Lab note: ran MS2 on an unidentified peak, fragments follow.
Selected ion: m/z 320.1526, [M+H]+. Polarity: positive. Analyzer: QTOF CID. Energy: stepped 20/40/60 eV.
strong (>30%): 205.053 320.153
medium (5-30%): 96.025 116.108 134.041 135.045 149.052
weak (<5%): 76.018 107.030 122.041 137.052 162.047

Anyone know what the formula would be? C15H18FN5O2. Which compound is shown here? N-[1-(3-fluoropyridin-2-yl)-1H-pyrazol-3-yl]-3-(propan-2-yloxy)azetidine-1-carboxamide. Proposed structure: CC(C)OC1CN(C(=O)Nc2ccn(-c3ncccc3F)n2)C1.
